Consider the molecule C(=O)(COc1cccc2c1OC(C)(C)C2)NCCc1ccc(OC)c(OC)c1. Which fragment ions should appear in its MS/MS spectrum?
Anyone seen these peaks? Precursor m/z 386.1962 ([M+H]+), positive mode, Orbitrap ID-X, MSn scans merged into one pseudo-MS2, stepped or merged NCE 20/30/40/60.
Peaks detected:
77.0385 | 16 C6H5+
79.0541 | 18 C6H7+
91.0541 | 30 C7H7+
95.0490 | 11 C6H7O+
103.0541 | 13 C8H7+
105.0697 | 12 C8H9+
107.0490 | 14 C7H7O+
119.0491 | 11 C8H7O+
121.0647 | 14 C8H9O+
134.0724 | 14 C9H10O+
135.0438 | 17 C8H7O2+
150.0673 | 36 C9H10O2+
155.0489 | 10
165.0909 | 100 C10H13O2+
341.1656 | 9
386.1957 | 39 C22H28NO5+
